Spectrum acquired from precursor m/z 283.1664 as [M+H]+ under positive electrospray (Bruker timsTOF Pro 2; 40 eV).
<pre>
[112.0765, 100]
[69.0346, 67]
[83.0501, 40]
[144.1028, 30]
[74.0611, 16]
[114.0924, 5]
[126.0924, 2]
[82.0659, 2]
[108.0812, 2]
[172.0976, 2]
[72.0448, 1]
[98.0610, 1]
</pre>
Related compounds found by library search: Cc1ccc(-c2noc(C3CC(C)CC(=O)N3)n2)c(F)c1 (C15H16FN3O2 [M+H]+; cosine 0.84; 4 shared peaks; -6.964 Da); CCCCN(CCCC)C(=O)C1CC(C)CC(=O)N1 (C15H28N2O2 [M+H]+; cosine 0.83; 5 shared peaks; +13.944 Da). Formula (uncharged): C14H22N2O4. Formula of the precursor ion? C14H23N2O4+. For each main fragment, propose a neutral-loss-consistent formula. 144.1028 C7H14NO2+; 112.0765 C6H10NO+; 83.0501 C5H7O+; 74.0611 C3H8NO+; 69.0346 C4H5O+. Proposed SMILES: N1(C(=O)C2CC(C)CC(=O)N2)CCOC2(CCOC2)C1.
